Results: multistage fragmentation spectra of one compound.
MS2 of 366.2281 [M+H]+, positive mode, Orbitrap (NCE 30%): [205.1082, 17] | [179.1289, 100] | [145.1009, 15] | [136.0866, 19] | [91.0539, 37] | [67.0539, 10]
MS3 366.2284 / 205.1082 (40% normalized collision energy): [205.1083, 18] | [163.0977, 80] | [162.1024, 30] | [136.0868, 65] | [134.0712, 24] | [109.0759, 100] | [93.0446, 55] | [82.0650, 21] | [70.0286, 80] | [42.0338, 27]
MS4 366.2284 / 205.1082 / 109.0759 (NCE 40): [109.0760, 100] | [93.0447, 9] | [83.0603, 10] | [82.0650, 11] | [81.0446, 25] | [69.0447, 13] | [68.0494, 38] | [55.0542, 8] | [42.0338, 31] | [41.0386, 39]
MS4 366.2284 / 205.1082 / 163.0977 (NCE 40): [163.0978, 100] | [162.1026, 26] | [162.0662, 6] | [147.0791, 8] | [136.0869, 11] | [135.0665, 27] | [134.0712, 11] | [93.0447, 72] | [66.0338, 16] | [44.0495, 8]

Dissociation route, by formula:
C21H28N5O+, minus C11H15N gives C10H13N4O+, minus C4H4N2O gives C6H9N2+
C21H28N5O+, minus C11H15N gives C10H13N4O+, minus C2H2O gives C8H11N4+
{"formula": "C21H27N5O", "smiles": "C=CCCC(NC(=O)N1CCN(c2nccnc2C)CC1)c1ccccc1"}
